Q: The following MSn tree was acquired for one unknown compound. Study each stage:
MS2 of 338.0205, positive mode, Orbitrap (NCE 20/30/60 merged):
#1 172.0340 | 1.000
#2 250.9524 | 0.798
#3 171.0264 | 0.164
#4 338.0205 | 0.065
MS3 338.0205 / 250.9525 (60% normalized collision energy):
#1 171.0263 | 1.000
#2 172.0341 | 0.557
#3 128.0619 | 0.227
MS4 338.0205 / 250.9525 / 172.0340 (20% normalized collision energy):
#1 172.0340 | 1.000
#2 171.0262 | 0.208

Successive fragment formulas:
C15H17BrNOS+, minus C4H9NO gives C11H8BrS+, minus Br gives C11H8S+
Adduct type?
[M+H]+
State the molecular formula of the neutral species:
C15H16BrNOS
Give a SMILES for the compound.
Brc1cc(CN2CCOCC2)c(-c2ccccc2)s1
